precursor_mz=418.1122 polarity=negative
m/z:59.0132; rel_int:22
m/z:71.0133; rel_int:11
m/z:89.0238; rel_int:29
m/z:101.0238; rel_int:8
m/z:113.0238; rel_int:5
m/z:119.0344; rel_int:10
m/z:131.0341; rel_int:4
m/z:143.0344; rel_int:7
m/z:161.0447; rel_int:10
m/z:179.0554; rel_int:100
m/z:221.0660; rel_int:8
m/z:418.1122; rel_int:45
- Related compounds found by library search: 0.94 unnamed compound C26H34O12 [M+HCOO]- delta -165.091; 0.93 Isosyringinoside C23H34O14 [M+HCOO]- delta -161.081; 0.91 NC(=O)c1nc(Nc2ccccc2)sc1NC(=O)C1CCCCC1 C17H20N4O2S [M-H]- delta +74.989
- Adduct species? [M+Cl]-
- Suggest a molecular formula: C14H25NO11
- Formula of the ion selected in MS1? C14H25ClNO11-
- Product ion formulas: 179.0554 C6H11O6-, 161.0447 C6H9O5-, 89.0238 C3H5O3-, 71.0133 C3H3O2-, 59.0132 C2H3O2-
- List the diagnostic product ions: 113.0238 = hexuronic-acid or hexose ring fragment; 59.0132 = acetate or sugar cross-ring ion
- how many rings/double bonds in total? 3
- Functional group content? amide; alcohol; glycoside
- Name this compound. N-acetyllactosamine
- Resolved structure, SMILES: C1(OC2OC(CO)C(O)C(O)C2O)C(CO)OC(O)C(NC(C)=O)C1O
- Which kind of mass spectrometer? Orbitrap ID-X
- Collision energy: NCE 20/30/60 merged
